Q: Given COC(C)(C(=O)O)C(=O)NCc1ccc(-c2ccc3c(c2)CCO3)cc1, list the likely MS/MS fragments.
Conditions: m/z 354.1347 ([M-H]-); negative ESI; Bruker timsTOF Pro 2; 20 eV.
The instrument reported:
         m/z    rel. int.
    195.0816           40
    266.1220            3
    294.1131          100
    294.1228           16
    310.1483           40
